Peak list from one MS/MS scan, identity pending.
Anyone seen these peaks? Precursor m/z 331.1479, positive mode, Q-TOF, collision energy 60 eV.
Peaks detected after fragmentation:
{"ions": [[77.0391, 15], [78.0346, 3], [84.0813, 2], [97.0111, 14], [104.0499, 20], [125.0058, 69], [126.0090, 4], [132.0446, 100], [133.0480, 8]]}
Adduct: [M+H]+
Neutral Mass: 330.1402
Precursor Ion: C18H23N2O2S+
Fragments: 132.0446 C8H6NO+, 125.0058 C6H5OS+, 104.0499 C7H6N+, 97.0111 C5H5S+, 77.0391 C6H5+
Diagnostic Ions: 84.0813 = tetrahydropyridinium (piperidine type), 77.0391 = phenyl
Formula: C18H22N2O2S
Rdbe: 9
Groups: amide; alcohol; tertiary amine; benzene ring; piperidine; thiophene
Smiles: Cc1cscc1C(=O)Nc1ccccc1CN1CCC(O)CC1
Name: N-{2-[(4-hydroxypiperidin-1-yl)methyl]phenyl}-4-methylthiophene-3-carboxamide
